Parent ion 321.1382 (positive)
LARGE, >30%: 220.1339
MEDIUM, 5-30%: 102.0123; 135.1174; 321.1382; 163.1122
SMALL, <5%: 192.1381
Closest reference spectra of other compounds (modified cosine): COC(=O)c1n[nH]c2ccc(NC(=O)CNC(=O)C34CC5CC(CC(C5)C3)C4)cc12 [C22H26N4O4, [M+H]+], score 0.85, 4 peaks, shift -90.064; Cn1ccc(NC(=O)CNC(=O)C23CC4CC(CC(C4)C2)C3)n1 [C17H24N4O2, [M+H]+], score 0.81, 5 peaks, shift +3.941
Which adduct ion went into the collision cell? [M+H]+
Elemental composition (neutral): C15H20N4O2S
What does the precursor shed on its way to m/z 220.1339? C2H3N3S
How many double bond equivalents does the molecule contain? 8
Propose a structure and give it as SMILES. O=C(CNC(=O)C12CC3CC(CC(C3)C1)C2)Nc1nncs1
Give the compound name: 2-[(adamantan-1-yl)formamido]-N-(1,3,4-thiadiazol-2-yl)acetamide
MS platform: Bruker timsTOF Pro 2
Energy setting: 20 eV
Collision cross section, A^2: 177.5
